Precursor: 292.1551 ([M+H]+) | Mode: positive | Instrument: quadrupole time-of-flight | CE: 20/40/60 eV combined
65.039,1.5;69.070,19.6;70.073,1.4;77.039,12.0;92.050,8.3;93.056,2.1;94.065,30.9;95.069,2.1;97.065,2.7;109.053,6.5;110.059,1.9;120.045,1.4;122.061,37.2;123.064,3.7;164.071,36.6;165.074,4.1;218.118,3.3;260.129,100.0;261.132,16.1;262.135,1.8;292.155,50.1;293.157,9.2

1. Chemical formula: C16H21NO4
2. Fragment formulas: 260.129 C15H18NO3+, 164.071 C9H10NO2+, 122.061 C7H8NO+, 109.053 C6H7NO+, 94.065 C6H8N+, 92.050 C6H6N+, 77.039 C6H5+, 69.070 C5H9+
3. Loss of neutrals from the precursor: CH4O (methanol) to 260.129
4. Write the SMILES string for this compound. COC(=O)CCOc1ccc(NC(=O)C2CCCC2)cc1
5. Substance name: methyl 3-(4-cyclopentaneamidophenoxy)propanoate
